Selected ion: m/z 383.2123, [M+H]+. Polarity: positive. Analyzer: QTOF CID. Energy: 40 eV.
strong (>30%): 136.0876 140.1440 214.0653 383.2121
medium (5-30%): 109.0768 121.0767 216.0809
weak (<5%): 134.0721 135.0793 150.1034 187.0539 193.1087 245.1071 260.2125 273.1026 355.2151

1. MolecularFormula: C18H30N4O3S
2. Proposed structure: CN(C(=O)C1c2cnn(C)c2CCN1S(C)(=O)=O)C1CCC(C)(C)CC1
